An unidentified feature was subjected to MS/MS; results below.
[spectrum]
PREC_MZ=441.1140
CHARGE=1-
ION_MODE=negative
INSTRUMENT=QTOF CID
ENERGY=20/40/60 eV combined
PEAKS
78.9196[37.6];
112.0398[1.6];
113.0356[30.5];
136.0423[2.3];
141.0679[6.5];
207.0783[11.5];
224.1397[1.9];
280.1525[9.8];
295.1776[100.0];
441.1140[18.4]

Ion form [M-H]-; neutral M computed as 441.1140 + 1.0073 = 442.1213.
Elemental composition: C18H27BrN4O4, -0.7 ppm, RDBE 7.
Fragment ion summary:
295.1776 C14H23N4O3-, loss of C4H3BrO
207.0783 C10H11N2O3-, loss of C8H15BrN2O
141.0679 C6H9N2O2-, loss of C12H17BrN2O2
113.0356 C4H5N2O2-, loss of C14H21BrN2O2
78.9196 Br-, loss of C18H26N4O4; bromide
The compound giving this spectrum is (2R)-2-{2-[1-(5-bromofuran-2-yl)-N-methylformamido]acetamido}-N-[2-(piperidin-1-yl)ethyl]propanamide, C18H27BrN4O4, SMILES CC(NC(=O)CN(C)C(=O)c1ccc(Br)o1)C(=O)NCCN1CCCCC1.
